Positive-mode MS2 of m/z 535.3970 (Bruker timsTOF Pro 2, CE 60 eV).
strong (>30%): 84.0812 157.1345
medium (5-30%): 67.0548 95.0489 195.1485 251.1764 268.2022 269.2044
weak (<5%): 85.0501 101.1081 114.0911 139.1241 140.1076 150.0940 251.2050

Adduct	[2M+H]+
Formula	C14H25N3O2
Fragments	268.2022 C14H26N3O2+; 251.1764 C14H23N2O2+; 157.1345 C8H17N2O+; 150.0940 C9H12NO+; 140.1076 C8H14NO+; 95.0489 C6H7O+; 84.0812 C5H10N+; 67.0548 C5H7+
Smiles	CCC(=O)N1CCCN(C(=O)C2(N)CCCC2)CC1
Name	1-[4-(1-aminocyclopentanecarbonyl)-1,4-diazepan-1-yl]propan-1-one
